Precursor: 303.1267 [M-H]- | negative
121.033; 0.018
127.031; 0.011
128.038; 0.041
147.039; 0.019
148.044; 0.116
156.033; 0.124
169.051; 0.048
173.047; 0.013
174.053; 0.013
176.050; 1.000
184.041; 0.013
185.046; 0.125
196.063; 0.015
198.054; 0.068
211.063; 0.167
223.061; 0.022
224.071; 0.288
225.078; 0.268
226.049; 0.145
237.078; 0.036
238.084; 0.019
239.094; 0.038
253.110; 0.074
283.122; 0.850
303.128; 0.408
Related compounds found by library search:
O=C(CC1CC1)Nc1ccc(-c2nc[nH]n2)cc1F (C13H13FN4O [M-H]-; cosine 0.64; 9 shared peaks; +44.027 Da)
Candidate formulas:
C15H17FN4O2 (+1.4 ppm), C11H22F2O7 (+2.0 ppm), C15H25FOS2 (+2.9 ppm), C10H17F5N4O (+5.7 ppm), C12H23F3O3S (+6.5 ppm); 35 CHNOPSFCl formulas within 10 ppm
Formula:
C15H17FN4O2
Q: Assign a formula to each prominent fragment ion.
283.122 C15H15N4O2-, 226.049 C11H6N4O2-, 225.078 C12H9N4O-, 211.063 C11H7N4O-, 185.046 C9H5N4O-
Candidate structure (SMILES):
CCC1OCCC1C(=O)Nc1ccc(-c2nc[nH]n2)cc1F
Instrument:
Bruker timsTOF Pro 2
Collision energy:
40 eV
Collision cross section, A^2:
174.7
